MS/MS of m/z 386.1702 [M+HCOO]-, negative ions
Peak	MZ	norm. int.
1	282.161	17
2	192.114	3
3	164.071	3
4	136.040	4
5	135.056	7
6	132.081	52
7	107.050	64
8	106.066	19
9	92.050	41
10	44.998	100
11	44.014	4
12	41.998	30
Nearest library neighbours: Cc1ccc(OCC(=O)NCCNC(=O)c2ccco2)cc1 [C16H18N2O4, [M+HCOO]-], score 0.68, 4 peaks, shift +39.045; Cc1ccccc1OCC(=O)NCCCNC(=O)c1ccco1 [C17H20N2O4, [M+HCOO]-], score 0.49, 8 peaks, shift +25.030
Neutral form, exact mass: 341.1739
Formula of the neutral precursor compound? C19H23N3O3
Assign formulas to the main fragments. 132.081 C9H10N-, 107.050 C7H7O-, 92.050 C6H6N-
Motif-indicating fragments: 41.998 = cyanate
Structural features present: amide, benzene ring, pyridine
In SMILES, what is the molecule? C(CCNC(=O)c1ccc(C)nc1)NC(=O)COc1cccc(C)c1
MS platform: Orbitrap ID-X
Energy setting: NCE 60%
